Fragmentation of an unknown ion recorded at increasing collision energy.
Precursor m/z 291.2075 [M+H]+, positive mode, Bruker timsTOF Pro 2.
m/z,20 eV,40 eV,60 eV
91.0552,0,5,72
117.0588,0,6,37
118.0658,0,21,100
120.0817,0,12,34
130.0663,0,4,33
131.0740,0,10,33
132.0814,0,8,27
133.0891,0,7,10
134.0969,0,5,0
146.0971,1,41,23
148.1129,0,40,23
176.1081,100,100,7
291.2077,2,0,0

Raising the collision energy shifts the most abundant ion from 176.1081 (C11H14NO+) to 118.0658 (C8H8N+).
fragments	176.1081 C11H14NO+, 148.1129 C10H14N+, 146.0971 C10H12N+, 132.0814 C9H10N+, 131.0740 C9H9N+, 130.0663 C9H8N+, 120.0817 C8H10N+, 118.0658 C8H8N+
formula	C17H26N2O2
smiles	OC1CCC(NCc2ccccc2N2CCOCC2)CC1
